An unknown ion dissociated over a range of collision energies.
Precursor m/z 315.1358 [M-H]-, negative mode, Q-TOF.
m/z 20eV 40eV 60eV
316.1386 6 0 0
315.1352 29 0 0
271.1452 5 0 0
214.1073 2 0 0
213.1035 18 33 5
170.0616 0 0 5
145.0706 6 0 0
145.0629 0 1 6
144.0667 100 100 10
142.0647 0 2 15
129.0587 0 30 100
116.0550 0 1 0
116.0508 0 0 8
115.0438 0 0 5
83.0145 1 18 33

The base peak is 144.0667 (C6H10NO3-) when the collision energy is low and 129.0587 (C9H7N-) when it is high.
- Which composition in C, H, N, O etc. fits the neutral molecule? C17H20N2O4
- Putative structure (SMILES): O=C(O)CC1COCCN1C(=O)CCc1ccc2[nH]ccc2c1
